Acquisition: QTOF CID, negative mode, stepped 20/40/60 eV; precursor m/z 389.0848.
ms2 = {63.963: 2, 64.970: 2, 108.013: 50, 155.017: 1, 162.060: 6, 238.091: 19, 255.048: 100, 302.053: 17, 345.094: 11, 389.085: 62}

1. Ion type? [M-H]-
2. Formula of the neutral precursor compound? C15H22N2O6S2
3. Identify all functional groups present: carboxylic acid, sulfonamide, benzene ring, piperidine
4. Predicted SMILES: Cc1c(C(=O)O)cccc1S(=O)(=O)N1CCCC(S(=O)(=O)N(C)C)C1
5. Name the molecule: 3-{[3-(dimethylsulfamoyl)piperidin-1-yl]sulfonyl}-2-methylbenzoic acid
